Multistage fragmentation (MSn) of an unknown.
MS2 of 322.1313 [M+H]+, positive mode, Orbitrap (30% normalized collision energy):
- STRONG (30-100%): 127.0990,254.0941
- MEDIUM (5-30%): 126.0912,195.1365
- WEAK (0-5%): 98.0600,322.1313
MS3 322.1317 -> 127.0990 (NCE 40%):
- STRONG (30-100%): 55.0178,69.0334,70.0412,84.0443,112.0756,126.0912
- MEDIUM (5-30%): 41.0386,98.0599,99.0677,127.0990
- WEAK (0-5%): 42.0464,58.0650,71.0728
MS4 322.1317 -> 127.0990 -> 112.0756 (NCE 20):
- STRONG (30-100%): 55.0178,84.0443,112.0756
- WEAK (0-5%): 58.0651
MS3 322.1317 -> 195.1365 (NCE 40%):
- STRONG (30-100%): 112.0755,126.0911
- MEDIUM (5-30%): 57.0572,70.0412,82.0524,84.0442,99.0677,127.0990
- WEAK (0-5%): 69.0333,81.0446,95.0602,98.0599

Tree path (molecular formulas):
C16H21ClN3O2+ -(C9H8ClN2O)-> C7H13NO+ -(CH3)-> C6H10NO+
C16H21ClN3O2+ -(C6H4ClO)-> C10H17N3O+
{"formula": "C16H20ClN3O2", "smiles": "CC(C)(Oc1ccc(Cl)cc1)C(=O)NCCCn1ccnc1", "name": "2-(4-chlorophenoxy)-N-[3-(1H-imidazol-1-yl)propyl]-2-methylpropanamide"}
